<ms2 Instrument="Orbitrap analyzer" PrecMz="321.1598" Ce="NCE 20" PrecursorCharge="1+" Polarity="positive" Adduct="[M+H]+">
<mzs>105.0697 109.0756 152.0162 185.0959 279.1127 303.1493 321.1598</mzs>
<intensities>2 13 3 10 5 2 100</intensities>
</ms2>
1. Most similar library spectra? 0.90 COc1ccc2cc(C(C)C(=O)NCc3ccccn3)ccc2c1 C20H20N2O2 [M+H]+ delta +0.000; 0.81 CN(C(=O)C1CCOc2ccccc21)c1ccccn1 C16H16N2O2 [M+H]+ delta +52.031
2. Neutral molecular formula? C20H20N2O2
3. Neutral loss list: C3H6 (propene) to 279.1127
4. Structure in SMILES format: Cc1ccc2c(NC(=O)c3ccc(OC(C)C)cc3)cccc2n1
